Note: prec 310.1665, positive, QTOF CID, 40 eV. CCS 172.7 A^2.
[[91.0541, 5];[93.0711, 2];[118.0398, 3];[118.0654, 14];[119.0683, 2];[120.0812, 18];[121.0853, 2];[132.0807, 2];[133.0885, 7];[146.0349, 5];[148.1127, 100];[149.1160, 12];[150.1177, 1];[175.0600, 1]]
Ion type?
[M+H]+
exact_mass_neutral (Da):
309.1590
Proposed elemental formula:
C17H19N5O
Rings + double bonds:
11
Molecular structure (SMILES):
CCN(C)c1ccccc1CNC(=O)c1nccn2ccnc12
